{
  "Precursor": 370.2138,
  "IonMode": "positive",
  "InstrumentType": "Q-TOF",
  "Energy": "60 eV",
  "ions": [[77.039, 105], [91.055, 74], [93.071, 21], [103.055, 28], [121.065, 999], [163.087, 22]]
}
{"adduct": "[M+H]+", "neutral_mass": "369.2052", "precursor_ion": "C21H28N3O3+", "diagnostic_ions": "91.055 = benzyl/tropylium; 77.039 = phenyl", "formula": "C21H27N3O3", "groups": "amide; benzene ring; pyridine; morpholine", "smiles": "c1cc(OCCC)cc(C)c1CNC(=O)c1cc(N2CCOCC2)ccn1"}
